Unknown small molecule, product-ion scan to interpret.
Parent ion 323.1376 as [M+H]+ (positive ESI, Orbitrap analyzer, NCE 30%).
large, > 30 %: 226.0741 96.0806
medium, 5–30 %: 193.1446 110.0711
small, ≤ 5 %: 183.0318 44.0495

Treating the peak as [M+H]+ leaves a neutral of 323.1376 - 1.0073 = 322.1303 Da.
Taking C14H19ClN6O from the 25 candidates at 5 ppm (-1.7 ppm error, RDBE 8).
Annotated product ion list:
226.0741 C10H13ClN3O+, loss of C4H7N3
193.1446 C10H17N4+, loss of C4H3ClN2O
110.0711 C5H8N3+, loss of C9H12ClN3O
96.0806 C6H10N+, loss of C8H10ClN5O
ID: Cc1nnc(CN2CCC(Oc3ncc(Cl)cn3)CC2)n1C  FORMULA: C14H19ClN6O
